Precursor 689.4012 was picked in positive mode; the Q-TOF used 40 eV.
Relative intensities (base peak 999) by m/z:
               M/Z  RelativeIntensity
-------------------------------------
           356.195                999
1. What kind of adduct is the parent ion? [2M+Na]+
2. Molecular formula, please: C18H27N3O3
3. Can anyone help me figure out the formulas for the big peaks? 356.195 C18H27N3NaO3+
